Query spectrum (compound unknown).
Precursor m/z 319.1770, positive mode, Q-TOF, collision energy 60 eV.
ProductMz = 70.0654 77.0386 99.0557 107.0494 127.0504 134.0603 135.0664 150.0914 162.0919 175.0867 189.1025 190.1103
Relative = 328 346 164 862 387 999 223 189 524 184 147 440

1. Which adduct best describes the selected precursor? [M+H]+
2. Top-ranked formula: C16H22N4O3
3. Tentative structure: O(C)c1cccc(N2CCN(CC(=O)N3CCNC3=O)CC2)c1
